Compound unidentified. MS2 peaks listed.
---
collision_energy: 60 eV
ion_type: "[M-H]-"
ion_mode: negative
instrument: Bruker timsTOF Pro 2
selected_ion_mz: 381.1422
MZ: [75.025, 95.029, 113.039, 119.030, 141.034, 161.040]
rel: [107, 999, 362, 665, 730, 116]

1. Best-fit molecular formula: C22H20F2N2O2
2. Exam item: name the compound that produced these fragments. 5-(2-fluorophenyl)-N-{[1-(4-fluorophenyl)pyrrolidin-3-yl]methyl}furan-2-carboxamide
3. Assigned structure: O=C(NCC1CCN(c2ccc(F)cc2)C1)c1ccc(-c2ccccc2F)o1
